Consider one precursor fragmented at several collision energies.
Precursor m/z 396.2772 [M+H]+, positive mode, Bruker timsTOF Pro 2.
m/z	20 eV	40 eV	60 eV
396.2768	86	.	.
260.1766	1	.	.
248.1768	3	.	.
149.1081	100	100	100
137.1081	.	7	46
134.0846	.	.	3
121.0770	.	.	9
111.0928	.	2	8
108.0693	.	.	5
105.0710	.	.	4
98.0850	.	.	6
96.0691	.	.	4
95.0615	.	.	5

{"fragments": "149.1081 C9H13N2+; 137.1081 C8H13N2+", "formula": "C23H33N5O", "name": "2-[4-({2-methyl-5H,6H,7H,8H-imidazo[1,2-a]pyridin-3-yl}methyl)piperazin-1-yl]-N-(1-phenylethyl)acetamide", "smiles": "Cc1nc2n(c1CN1CCN(CC(=O)NC(C)c3ccccc3)CC1)CCCC2"}
